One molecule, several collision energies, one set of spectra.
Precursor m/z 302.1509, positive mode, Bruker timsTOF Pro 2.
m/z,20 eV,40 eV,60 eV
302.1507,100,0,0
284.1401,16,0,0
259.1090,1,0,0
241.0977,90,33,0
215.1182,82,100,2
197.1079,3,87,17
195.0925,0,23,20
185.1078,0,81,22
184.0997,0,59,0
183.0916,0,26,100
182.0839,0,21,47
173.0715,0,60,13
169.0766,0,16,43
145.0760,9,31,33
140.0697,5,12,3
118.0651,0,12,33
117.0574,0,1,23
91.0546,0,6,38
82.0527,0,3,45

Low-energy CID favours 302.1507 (C16H20N3O3+), whereas high-energy CID favours 183.0916 (C12H11N2+).
Q: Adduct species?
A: [M+H]+
Q: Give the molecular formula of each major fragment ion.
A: 284.1401 C16H18N3O2+; 241.0977 C14H13N2O2+; 215.1182 C13H15N2O+; 197.1079 C13H13N2+; 195.0925 C13H11N2+; 185.1078 C12H13N2+; 184.0997 C12H12N2+; 183.0916 C12H11N2+
Q: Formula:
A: C16H19N3O3
Q: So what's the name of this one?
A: (2R,3R)-N-(2-hydroxyethyl)-2-(1-phenyl-1H-imidazol-2-yl)oxolane-3-carboxamide
Q: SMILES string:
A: O=C(NCCO)C1CCOC1c1nccn1-c1ccccc1
